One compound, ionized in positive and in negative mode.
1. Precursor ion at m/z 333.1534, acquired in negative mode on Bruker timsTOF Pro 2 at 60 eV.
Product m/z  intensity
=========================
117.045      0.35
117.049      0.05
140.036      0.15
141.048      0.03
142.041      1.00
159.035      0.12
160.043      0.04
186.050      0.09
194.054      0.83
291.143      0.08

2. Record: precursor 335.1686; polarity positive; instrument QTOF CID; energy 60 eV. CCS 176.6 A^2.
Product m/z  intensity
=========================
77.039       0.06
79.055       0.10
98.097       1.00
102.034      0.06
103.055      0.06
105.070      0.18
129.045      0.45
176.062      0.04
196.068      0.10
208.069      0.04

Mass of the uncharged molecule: 334.1607 from 333.1534 as [M-H]-; 334.1613 from 335.1686 as [M+H]+.
FORMULA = C17H20F2N4O
FRAGMENTS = from the [M+H]+ precursor, 196.068 C9H8F2N3+; 129.045 C8H5N2+; 98.097 C6H12N+; 79.055 C6H7+; 77.039 C6H5+
SMILES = CC(=O)N1CCC(CNc2nc(C(F)F)nc3ccccc23)CC1
